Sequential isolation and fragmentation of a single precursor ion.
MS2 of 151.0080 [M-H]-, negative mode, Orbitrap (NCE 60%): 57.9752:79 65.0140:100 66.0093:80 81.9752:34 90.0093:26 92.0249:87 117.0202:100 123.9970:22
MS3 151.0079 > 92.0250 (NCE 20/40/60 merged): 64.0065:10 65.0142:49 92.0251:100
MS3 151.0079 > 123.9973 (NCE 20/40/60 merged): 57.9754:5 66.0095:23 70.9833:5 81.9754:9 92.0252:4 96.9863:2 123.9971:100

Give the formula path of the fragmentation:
C5H3N4S- -(CHNS)-> C4H2N3-
C5H3N4S- -(CHN)-> C4H2N3S-
FORMULA: C5H4N4S
NAME: mercaptopurine
SMILES: Sc1ncnc2nc[nH]c12
